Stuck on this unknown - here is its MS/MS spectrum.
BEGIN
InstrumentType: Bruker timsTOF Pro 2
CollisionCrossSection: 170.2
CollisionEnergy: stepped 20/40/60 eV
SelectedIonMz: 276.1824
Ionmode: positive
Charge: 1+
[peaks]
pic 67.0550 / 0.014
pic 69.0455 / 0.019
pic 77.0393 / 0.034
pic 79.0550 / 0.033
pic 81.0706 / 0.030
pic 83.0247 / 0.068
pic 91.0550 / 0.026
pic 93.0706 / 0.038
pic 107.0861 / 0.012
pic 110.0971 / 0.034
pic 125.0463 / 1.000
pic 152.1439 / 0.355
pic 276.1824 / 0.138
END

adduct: [M+H]+
neutral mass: 275.1746
precursor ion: C14H22N5O+
formula: C14H21N5O
rdbe: 7
groups: urea; pyrrolidine
smiles: Cn1nncc1NC(=O)N1CC(C2CC2)CC1C1CC1
